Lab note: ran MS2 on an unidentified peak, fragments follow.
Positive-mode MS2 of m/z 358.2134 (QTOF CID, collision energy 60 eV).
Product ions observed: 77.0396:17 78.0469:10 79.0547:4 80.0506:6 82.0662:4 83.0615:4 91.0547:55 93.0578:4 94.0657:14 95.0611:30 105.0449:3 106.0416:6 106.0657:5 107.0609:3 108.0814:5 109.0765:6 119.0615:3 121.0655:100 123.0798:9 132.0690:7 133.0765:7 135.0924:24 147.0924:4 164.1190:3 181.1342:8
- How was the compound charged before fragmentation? [M+H]+
- Identify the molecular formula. C20H27N3O3
- Deduced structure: CCOCC1CN(C(=O)Cc2cccc(OC)c2)CC1c1cnn(C)c1
